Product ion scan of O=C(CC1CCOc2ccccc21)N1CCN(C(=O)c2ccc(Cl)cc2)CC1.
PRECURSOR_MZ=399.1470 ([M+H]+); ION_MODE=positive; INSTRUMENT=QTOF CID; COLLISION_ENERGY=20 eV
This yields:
short (<5%): 131.049 / 182.037
medium (5-30%): 133.065 / 138.995
tall (>30%): 225.079 / 399.146
